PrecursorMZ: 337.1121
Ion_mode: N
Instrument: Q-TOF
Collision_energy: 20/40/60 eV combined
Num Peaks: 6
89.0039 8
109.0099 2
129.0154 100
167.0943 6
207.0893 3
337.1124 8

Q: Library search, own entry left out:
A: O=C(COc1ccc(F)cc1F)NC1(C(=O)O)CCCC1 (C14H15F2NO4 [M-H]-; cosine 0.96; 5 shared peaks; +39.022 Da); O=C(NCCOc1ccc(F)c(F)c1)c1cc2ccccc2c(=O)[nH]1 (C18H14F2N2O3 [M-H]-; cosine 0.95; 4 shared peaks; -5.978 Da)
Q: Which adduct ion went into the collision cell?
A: [M-H]-
Q: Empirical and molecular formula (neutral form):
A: C15H16F2N4O3
Q: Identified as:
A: 5-{1-[2-(3,5-difluorophenoxy)acetyl]piperidin-2-yl}-2,3-dihydro-1H-1,2,4-triazol-3-one
Q: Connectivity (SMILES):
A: O=C(COc1cc(F)cc(F)c1)N1CCCCC1c1nc(=O)[nH][nH]1
